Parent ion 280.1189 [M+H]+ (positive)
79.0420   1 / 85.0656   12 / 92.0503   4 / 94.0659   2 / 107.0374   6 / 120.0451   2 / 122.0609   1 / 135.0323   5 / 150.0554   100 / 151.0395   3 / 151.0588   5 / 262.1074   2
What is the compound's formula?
C14H17NO5
Main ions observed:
150.0554 C8H8NO2+, 135.0323 C7H5NO2+, 107.0374 C6H5NO+, 92.0503 C6H6N+, 85.0656 C5H9O+
Substructures:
carboxylic acid, amide, methoxy, benzene ring
Structural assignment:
COc1cc(NC(=O)C2CCC(C)O2)ccc1C(=O)O
Which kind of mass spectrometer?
Bruker timsTOF Pro 2
Collision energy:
40 eV
Collision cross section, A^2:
165.7
